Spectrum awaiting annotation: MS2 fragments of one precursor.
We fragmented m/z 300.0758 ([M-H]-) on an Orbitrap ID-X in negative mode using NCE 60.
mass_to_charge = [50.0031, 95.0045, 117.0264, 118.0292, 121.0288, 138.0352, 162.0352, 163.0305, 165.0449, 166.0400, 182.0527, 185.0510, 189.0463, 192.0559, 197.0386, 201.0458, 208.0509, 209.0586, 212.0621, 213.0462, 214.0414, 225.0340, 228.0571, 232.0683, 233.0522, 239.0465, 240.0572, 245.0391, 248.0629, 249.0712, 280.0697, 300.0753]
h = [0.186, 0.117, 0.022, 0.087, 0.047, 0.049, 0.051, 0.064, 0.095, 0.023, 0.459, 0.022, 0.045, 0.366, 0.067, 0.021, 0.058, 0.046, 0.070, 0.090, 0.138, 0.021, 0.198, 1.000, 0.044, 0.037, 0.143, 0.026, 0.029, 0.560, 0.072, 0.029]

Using [M-H]-, the arithmetic 300.0758 + 1.0073 gives 301.0831 Da for M.
Mass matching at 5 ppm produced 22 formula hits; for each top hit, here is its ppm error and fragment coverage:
C16H10F3N3 +1.3 ppm, 55%
C11H8FN9O -1.7 ppm, 59%
C13H11F4N3O -2.5 ppm, 68%
C8H17F2N5OS2 -3.9 ppm, 57%
Anyone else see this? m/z 249.0712 fits C12H9F2N3O- from C13H11F4N3O but nothing from C11H8FN9O.
Assigned: C13H11F4N3O; ppm error -2.5; rings + double bonds 8.
Product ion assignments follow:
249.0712 C12H9F2N3O-, loss of CHF2
240.0572 C13H7FN3O-, loss of F3H3
232.0683 C12H8F2N3-, loss of CH2F2O
228.0571 C12H7FN3O-, loss of CH3F3
192.0559 C12H6N3-, loss of CH4F4O
Portions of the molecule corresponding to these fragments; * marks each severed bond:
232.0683 *c1ccc(Nc2cc(C(F)F)nc(C)n2)cc1
So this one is N-[4-(difluoromethoxy)phenyl]-6-(difluoromethyl)-2-methylpyrimidin-4-amine, C13H11F4N3O, with SMILES Cc1nc(Nc2ccc(OC(F)F)cc2)cc(C(F)F)n1.
